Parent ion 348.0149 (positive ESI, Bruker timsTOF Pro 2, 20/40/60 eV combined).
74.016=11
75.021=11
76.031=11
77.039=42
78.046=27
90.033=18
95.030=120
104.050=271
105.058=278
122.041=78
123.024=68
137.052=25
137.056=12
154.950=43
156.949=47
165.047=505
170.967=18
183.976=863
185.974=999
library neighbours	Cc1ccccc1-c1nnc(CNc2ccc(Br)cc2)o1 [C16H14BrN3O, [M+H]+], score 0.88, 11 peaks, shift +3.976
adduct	[M+H]+
formula	C15H11BrFN3O
smiles	Fc1cccc(-c2nnc(CNc3ccc(Br)cc3)o2)c1
